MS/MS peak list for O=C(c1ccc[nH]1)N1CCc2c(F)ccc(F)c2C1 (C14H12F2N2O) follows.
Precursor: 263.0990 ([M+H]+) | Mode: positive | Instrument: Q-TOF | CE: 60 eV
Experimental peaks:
strong (>30%): 151.0358 [C9H5F2+] 133.0454 127.0357 [C7H5F2+] 101.0389 [C8H5+] 94.0289 [C5H4NO+]
medium (5-30%): 158.0406 [C10H5FN+] 107.0292 [C7H4F+] 66.0338 [C4H4N+]
CCS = 153.9
